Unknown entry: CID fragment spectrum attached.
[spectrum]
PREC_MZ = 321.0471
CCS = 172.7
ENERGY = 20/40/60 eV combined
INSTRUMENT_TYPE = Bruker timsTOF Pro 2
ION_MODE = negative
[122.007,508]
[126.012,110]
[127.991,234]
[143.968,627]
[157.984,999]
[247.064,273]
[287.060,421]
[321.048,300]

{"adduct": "[M-H]-", "formula": "C15H15ClN2O2S", "smiles": "COc1cccc(CNC(=O)CSc2ccc(Cl)cn2)c1", "name": "2-[(5-chloropyridin-2-yl)sulfanyl]-N-[(3-methoxyphenyl)methyl]acetamide"}
